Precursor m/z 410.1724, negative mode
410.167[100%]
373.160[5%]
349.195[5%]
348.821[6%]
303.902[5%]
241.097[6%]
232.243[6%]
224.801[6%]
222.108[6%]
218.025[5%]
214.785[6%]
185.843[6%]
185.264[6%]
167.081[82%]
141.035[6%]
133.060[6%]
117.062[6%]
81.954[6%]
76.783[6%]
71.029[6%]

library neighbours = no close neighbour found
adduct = [M-H]-
candidate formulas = C16H27F2N3O7 (-4.9 ppm), C20H24F3N3O3 (+6.6 ppm), C25H27ClFNO (+7.7 ppm), C13H28F3N3O8 (-7.7 ppm), C16H28F6NO2P (+8.5 ppm); 111 CHNOPSFCl formulas within 10 ppm
formula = C20H24F3N3O3
smiles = CC(C)(CNC(=O)Nc1cc(C2CCOCC2)on1)c1cccc(C(F)(F)F)c1
name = 1-{2-methyl-2-[3-(trifluoromethyl)phenyl]propyl}-3-[5-(oxan-4-yl)-1,2-oxazol-3-yl]urea
instrument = Bruker timsTOF Pro 2
collision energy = stepped 20/40/60 eV
ccs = 214.8
